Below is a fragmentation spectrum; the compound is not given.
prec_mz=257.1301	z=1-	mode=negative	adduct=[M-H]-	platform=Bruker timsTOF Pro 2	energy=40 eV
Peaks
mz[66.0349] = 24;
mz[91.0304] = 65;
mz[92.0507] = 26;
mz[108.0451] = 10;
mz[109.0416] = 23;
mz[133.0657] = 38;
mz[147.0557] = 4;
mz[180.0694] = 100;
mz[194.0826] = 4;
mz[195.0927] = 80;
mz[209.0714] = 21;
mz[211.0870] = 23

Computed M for [M-H]-: 257.1301 + 1.0073 = 258.1374
For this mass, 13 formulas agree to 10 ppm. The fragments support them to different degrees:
C15H18N2O2 +2.1 ppm, 95%
C12H19FN2O3 -2.3 ppm, 94%
C8H15FN8O +8.1 ppm, 95%
Fragment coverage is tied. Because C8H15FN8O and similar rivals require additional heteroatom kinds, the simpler C15H18N2O2 is chosen (+2.1 ppm; RDBE 8).
Product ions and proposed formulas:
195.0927 C13H11N2-, loss of C2H6O2
180.0694 C12H8N2-, loss of C3H9O2
133.0657 C9H9O-, loss of C6H8N2O
91.0304 C5H3N2-, loss of C10H14O2
66.0349 C4H4N-, loss of C11H13NO2
Explained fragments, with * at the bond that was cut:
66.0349 *c1ccc[nH]1
In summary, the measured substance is COCC(C)(NC(=O)c1ccc[nH]1)c1ccccc1, of composition C15H18N2O2.
